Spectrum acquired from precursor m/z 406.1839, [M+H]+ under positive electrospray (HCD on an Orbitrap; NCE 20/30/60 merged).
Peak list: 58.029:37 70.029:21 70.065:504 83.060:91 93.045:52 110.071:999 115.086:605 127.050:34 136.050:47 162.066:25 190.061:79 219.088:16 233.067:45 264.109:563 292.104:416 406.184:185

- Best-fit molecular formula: C17H23N7O5
- Which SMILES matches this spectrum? CN1C(=O)CC(C(=O)NC(Cc2cnc[nH]2)C(=O)N2CCCC2C(N)=O)NC1=O
- What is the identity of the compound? Taltirelin
